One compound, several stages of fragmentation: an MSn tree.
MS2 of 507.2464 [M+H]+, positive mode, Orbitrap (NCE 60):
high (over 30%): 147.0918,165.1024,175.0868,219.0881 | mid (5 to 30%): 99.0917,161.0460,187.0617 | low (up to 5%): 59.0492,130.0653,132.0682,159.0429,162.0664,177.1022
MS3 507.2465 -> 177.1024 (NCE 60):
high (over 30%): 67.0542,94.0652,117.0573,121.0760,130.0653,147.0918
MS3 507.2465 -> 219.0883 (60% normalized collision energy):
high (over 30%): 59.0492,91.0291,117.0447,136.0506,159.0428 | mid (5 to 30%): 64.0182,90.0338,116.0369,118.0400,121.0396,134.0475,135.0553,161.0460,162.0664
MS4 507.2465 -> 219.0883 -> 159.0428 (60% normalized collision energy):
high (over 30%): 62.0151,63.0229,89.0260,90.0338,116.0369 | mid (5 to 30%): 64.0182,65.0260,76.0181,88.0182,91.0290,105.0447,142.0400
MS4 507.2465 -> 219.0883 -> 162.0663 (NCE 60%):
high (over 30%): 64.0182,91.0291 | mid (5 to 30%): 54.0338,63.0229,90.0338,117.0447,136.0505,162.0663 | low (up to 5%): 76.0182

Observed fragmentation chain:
C25H31N8O4+ -(C15H18N6O3)-> C10H13N2O+
C25H31N8O4+ -(C15H20N4O2)-> C10H11N4O2+ -(C2H6NO)-> C8H5N3O+
C25H31N8O4+ -(C15H20N4O2)-> C10H11N4O2+ -(C2H3NO)-> C8H8N3O+
formula	C25H30N8O4
smiles	COCCNc1cc(NC(=O)N2CCCc3cc(CN4CCN(C)CC4=O)c(C=O)nc32)ncc1C#N
name	Roblitinib
